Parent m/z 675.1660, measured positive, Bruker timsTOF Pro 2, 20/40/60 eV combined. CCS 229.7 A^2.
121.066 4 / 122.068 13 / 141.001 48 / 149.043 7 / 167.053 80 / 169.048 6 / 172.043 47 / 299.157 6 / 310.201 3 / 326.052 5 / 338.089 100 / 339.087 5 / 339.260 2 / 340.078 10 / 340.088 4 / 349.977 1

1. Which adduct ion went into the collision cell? [2M+H]+
2. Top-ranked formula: C16H19NO3S2
3. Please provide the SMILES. CC(c1ccc(S(C)=O)cc1)N(C)Cc1csc(C(=O)O)c1
